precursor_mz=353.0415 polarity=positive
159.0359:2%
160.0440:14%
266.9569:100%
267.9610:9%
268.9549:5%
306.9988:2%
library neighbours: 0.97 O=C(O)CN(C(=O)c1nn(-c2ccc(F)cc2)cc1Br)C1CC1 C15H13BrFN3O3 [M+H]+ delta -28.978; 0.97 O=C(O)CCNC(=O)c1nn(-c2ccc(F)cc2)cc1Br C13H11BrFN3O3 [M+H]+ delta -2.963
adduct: [M+H]+
neutral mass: 352.0335
formula: C14H14BrFN4O
precursor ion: C14H15BrFN4O+
rdbe: 9
groups: amide, primary amine, benzene ring, pyrrolidine, pyrazole, aryl fluoride, aryl bromide
smiles: n1c(C(=O)N2CCC(N)C2)c(Br)cn1-c1ccc(F)cc1
instrument: Bruker timsTOF Pro 2
collision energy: 40 eV
ccs: 170.8
